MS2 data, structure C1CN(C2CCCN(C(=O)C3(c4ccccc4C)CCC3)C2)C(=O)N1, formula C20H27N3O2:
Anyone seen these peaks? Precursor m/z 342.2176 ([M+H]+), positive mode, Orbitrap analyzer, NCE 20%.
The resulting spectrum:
101.003 28; 117.070 48 <C9H9+>; 145.101 1000 <C11H13+>; 152.118 82 <C8H14N3+>; 170.129 580 <C8H16N3O+>; 342.217 649 <C20H28N3O2+>
